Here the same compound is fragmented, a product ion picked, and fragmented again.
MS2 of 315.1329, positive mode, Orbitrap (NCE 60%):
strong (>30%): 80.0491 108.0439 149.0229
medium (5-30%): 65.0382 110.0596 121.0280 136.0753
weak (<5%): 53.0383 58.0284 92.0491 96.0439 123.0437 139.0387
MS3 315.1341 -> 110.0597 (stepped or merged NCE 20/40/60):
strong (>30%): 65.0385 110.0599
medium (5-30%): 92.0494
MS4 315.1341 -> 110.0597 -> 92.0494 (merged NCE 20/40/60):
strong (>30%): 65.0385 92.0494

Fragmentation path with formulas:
C17H19N2O4+ -(C11H11NO3)-> C6H8NO+ -(H2O)-> C6H6N+
1. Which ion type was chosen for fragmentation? [M+H]+
2. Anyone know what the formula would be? C17H18N2O4
3. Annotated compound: N-[(2-ETHOXYPYRIDIN-3-YL)METHYL]-N-METHYL-2H-1,3-BENZODIOXOLE-5-CARBOXAMIDE
4. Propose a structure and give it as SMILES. CCOc1ncccc1CN(C)C(=O)c1ccc2c(c1)OCO2
